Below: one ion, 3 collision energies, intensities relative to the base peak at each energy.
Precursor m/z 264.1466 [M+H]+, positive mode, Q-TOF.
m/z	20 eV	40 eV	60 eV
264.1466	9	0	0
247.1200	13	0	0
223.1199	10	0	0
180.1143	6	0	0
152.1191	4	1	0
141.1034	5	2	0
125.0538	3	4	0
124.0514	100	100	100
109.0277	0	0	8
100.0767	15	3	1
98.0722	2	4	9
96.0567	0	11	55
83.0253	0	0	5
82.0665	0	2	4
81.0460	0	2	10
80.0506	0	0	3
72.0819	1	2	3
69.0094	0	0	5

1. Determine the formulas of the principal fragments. 247.1200 C12H15N4O2+; 124.0514 C5H6N3O+; 96.0567 C4H6N3+
2. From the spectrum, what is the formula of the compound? C12H17N5O2
3. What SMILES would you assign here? Cc1cc(NC(=O)Nc2c(C)noc2C(C)C)[nH]n1
